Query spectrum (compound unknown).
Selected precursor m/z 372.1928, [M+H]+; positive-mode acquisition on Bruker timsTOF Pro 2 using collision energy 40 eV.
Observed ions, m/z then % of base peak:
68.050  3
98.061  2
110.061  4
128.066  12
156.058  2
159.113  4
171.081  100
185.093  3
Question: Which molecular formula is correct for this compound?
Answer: C20H25N3O4
Question: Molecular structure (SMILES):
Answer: CNC(=O)CC1CN(C(=O)NCc2cc(OC)c3ccccc3c2)CC1O
